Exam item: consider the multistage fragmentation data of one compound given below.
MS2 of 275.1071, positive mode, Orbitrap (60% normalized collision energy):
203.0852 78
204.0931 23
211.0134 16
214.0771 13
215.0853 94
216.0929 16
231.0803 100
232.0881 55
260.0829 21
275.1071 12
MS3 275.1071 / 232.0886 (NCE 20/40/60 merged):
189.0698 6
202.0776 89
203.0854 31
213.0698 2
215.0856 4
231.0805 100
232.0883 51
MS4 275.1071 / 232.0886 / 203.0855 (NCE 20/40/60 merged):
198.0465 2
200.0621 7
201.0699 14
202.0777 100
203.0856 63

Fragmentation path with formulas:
C19H15O2+, minus C2H3O gives C17H12O+, minus CHO gives C16H11+
Adduct: [M+H]+
Formula: C19H14O2
Smiles: c1(C(=O)C=C=C)ccccc1C#Cc1ccc(OC)cc1
